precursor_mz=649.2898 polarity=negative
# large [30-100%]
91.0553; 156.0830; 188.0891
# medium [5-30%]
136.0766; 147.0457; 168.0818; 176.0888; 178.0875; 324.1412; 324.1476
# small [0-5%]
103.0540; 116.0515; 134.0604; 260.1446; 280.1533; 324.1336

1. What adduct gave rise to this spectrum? [2M-H]-
2. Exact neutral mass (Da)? 325.1489
3. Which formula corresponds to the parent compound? C17H21F2NO3
4. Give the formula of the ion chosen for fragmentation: C34H41F4N2O6-
5. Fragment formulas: 188.0891 C9H12F2NO-; 156.0830 C8H11FNO-; 91.0553 C7H7-
6. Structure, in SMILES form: CN(C(=O)C1CCC(F)(F)CC1)C(Cc1ccccc1)C(=O)O
7. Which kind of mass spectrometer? Bruker timsTOF Pro 2
8. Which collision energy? 60 eV
9. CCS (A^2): 242.2
